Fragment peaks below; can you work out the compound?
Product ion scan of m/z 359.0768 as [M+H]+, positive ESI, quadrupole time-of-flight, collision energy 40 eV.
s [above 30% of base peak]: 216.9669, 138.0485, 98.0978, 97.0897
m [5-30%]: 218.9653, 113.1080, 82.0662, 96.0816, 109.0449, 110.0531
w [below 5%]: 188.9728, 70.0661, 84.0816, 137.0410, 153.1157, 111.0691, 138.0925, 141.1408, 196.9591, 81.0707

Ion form [M+H]+; neutral M computed as 359.0768 - 1.0073 = 358.0695.
The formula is C15H20BrFN2O2 (+0.9 ppm, RDBE 6).
The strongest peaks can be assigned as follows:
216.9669 C8H7BrFO+, loss of C7H14N2O
138.0485 C8H7FO+, loss of C7H14BrN2O
113.1080 C6H13N2+, loss of C9H8BrFO2
110.0531 C7H7F+, loss of C8H14BrN2O2
109.0449 C7H6F+, loss of C8H15BrN2O2; fluorobenzyl
98.0978 C6H12N+, loss of C9H9BrFNO2
97.0897 C6H11N+, loss of C9H10BrFNO2
96.0816 C6H10N+, loss of C9H11BrFNO2
82.0662 C5H8N+, loss of C10H13BrFNO2
Each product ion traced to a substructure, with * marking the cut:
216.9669 *C(C)Oc1ccc(F)cc1Br
138.0485 *c1cc(F)ccc1OC(*)C
113.1080 *N1CCC(N)CC1C
97.0897 *C1CCN(*)C(C)C1
ID: CC(Oc1ccc(F)cc1Br)C(=O)N1CCC(N)CC1C  FORMULA: C15H20BrFN2O2
Stereo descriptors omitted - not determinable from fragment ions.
